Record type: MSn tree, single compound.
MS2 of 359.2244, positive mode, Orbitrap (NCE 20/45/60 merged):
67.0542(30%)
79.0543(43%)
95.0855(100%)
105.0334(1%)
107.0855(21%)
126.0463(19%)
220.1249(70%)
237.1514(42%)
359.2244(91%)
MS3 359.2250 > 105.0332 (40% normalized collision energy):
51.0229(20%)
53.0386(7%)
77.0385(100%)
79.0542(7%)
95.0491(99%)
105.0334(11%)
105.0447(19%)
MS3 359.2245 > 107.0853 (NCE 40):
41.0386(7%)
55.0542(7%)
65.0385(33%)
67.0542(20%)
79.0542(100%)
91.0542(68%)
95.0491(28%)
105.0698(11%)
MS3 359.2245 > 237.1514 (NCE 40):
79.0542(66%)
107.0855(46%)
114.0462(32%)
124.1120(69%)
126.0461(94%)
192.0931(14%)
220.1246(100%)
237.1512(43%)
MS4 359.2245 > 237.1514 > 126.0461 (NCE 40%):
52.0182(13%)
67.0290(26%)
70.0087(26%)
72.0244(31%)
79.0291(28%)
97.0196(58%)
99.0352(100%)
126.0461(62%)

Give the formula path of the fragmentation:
C20H28FN4O+ -(C13H23FN4)-> C7H5O+
C20H28FN4O+ -(C12H17FN4O)-> C8H11+
C20H28FN4O+ -(C8H10O)-> C12H18FN4+ -(C7H13N)-> C5H5FN3+
Adduct: [M+H]+
Formula: C20H27FN4O
Smiles: O=C(NC12CCCC1N(c1cc(F)ncn1)CCC2)C1CC2CCCC21
